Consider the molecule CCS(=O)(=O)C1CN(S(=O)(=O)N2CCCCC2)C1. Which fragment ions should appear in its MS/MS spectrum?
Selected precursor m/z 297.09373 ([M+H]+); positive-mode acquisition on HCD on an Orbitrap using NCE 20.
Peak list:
#MZ,Abundance [%],assignment
56.04943,13,C3H6N+
84.08065,34,C5H10N+
148.04257,100,C5H10NO2S+
166.05325,6,
177.06933,35,C6H13N2O2S+
203.08491,22,C8H15N2O2S+
297.09388,99,C10H21N2O4S2+
